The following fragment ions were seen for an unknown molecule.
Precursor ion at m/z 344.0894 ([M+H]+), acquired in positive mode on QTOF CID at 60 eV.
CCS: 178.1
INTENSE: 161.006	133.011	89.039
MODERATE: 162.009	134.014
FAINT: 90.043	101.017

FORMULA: C17H17N3OS2
SMILES: c1csc(NC2CCN(C(=O)c3cc4ccccc4s3)CC2)n1
